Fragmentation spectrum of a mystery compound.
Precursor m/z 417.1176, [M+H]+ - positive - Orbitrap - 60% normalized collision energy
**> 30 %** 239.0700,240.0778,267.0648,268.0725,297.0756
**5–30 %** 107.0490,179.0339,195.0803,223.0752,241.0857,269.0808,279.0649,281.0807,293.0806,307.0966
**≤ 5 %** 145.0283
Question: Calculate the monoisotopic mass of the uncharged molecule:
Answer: 416.1107
Question: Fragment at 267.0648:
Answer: C16H11O4+
Question: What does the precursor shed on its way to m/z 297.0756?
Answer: C4H8O4
Question: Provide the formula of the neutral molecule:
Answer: C21H20O9
Question: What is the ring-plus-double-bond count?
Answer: 12
Question: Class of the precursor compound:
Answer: Phenylpropanoids and polyketides > Isoflavonoids > Isoflavonoid C-glycosides
Question: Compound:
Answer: Puerarin
Question: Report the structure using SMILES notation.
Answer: O=c1c(-c2ccc(O)cc2)coc2c(C3OC(CO)C(O)C(O)C3O)c(O)ccc12
Question: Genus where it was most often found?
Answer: Pueraria
